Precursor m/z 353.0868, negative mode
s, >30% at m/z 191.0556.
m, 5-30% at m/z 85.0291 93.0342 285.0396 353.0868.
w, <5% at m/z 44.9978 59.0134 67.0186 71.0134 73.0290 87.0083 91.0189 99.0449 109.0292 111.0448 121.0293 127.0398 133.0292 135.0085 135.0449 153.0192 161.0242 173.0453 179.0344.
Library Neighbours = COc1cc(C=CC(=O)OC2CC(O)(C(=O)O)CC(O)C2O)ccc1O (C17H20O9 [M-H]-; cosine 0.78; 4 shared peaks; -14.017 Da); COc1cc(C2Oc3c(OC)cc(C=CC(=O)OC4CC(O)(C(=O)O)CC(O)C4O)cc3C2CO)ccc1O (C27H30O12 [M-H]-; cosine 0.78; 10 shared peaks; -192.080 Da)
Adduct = [M-H]-
Formula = C16H18O9
Diagnostic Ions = 191.0556 = quinate, 59.0134 = acetate or sugar cross-ring ion
Class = Organooxygen compounds / Alcohols and polyols
Np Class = Shikimates and Phenylpropanoids > Phenylpropanoids (C6-C3)
Smiles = O=C(C=Cc1ccc(O)c(O)c1)OC1(C(=O)O)CC(O)C(O)C(O)C1
Name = 1-Caffeoylquinic acid
Instrument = Orbitrap ID-X
Collision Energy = NCE 15/20/60 merged
